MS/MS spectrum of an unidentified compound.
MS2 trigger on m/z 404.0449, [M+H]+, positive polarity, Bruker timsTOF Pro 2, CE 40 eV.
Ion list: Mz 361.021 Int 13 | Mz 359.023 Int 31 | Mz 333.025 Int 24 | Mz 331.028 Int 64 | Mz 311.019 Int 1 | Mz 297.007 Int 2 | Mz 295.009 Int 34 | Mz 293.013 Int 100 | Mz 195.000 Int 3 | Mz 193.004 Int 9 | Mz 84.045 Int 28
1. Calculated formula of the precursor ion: C16H14ClF3N3O2S+
2. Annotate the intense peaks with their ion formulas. 359.023 C15H11ClF3N2OS+, 331.028 C14H11ClF3N2S+, 293.013 C11H9ClF3N2S+, 84.045 C4H6NO+
3. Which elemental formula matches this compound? C16H13ClF3N3O2S
4. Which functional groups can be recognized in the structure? amide; lactam; benzene ring; thiazole; trifluoromethyl; aryl chloride
5. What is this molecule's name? N-(5-{[2-chloro-5-(trifluoromethyl)phenyl]methyl}-1,3-thiazol-2-yl)-5-oxopyrrolidine-2-carboxamide
6. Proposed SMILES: n1cc(Cc2cc(C(F)(F)F)ccc2Cl)sc1NC(=O)C1CCC(=O)N1
